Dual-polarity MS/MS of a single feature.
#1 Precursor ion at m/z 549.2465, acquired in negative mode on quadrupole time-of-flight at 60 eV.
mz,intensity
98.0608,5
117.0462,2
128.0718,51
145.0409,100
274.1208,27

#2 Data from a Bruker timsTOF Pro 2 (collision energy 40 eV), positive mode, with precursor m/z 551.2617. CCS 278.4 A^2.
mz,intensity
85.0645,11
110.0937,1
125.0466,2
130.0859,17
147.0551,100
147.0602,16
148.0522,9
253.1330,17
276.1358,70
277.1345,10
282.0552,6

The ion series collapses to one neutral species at 275.1269 from 549.2465 as [2M-H]-; 275.1272 from 551.2617 as [2M+H]+.
Proposed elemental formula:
C14H17N3O3
Main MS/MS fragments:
from the [2M-H]- precursor, 274.1208 C14H16N3O3-; 145.0409 C8H5N2O-; 128.0718 C6H10NO2-; 98.0608 C5H8NO-
Resolved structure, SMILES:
O=C(NCc1ccc2[nH]c(=O)[nH]c2c1)C1CCCOC1
